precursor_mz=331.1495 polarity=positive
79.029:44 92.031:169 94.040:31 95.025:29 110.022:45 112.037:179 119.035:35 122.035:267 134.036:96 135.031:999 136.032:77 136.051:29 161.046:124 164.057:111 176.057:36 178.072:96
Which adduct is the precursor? [M+H]+. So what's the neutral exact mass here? 330.1416. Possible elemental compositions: C10H27ClN6S2 (-1.5 ppm), C13H17F3N6O (+1.9 ppm), C8H24ClN8O2P (-7.9 ppm), C10H26N4O4S2 (+8.1 ppm); 57 CHNOPSFCl formulas within 10 ppm. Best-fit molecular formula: C13H17F3N6O. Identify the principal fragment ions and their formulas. 164.057 C6H6N5O+, 161.046 C7H5N4O+, 135.031 C5H3N4O+, 112.037 C3H5F3N+, 92.031 C3H4F2N+. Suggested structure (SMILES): CC1CN(CC(F)(F)F)CCN(c2nc(=O)c3cn[nH]c3[nH]2)C1. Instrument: Bruker timsTOF Pro 2. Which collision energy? 60 eV. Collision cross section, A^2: 167.8.
